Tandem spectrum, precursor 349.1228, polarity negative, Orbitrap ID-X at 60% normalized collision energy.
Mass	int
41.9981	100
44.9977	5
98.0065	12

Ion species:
[M+HCOO]-
Candidate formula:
C16H20N2O2S
SMILES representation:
c1ccccc1CCC(C)(O)CNC(=O)Nc1cccs1
